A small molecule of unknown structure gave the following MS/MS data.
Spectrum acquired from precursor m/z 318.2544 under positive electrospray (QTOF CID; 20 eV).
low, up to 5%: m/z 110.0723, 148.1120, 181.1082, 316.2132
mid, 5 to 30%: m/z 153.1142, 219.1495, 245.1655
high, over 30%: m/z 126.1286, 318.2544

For [M+H]+ the neutral molecule weighs 318.2544 - 1.0073 = 317.2471.
For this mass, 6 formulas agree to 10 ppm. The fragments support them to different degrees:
C19H31N3O +1.3 ppm, 96%
C16H32FN3O2 -2.3 ppm, 81%
C17H36NO2P -3.9 ppm, 81%
C16H35N3OS -9.3 ppm, 81%
C19H31N3O accounts for the largest share of fragment intensity and is selected (+1.3 ppm, RDBE 6).
Assign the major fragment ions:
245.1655 C15H21N2O+, loss of diethylamine (C4H11N)
219.1495 C13H19N2O+, loss of C6H13N
126.1286 C8H16N+, loss of C11H16N2O
The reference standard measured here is N,N-diethyl-4-{[(1-ethylpiperidin-4-yl)methyl]amino}benzamide, C19H31N3O, N(CC1CCN(CC)CC1)c1ccc(C(=O)N(CC)CC)cc1.
